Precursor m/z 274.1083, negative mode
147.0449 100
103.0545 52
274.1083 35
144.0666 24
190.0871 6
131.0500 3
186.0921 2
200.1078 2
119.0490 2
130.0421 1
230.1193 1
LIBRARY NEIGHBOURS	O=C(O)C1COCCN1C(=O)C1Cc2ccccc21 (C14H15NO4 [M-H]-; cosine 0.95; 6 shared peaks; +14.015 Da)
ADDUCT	[M-H]-
NEUTRAL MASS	275.1158
CANDIDATE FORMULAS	C15H17NO4 (-0.7 ppm), C12H18FNO5 (-4.8 ppm), C8H14F5N5 (-4.9 ppm); 20 CHNOPSFCl formulas within 10 ppm
FORMULA	C15H17NO4
PRECURSOR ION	C15H16NO4-
FRAGMENTS	190.0871 C11H12NO2-; 144.0666 C6H10NO3-; 103.0545 C8H7-
SMILES	O=C(O)CC1CN(C(=O)C2Cc3ccccc32)CCO1
INSTRUMENT	Bruker timsTOF Pro 2
COLLISION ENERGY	20/40/60 eV combined
CCS	178.5
